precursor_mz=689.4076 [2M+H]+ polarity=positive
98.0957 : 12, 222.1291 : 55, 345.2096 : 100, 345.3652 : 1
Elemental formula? C19H25FN4O. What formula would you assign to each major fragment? 222.1291 C13H17FNO+, 98.0957 C6H12N+. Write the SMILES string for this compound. c1(CN2CCCC(OCc3ccccc3F)C2)nnc2n1CCCC2. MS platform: Bruker timsTOF Pro 2. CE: stepped 20/40/60 eV. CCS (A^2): 261.0.
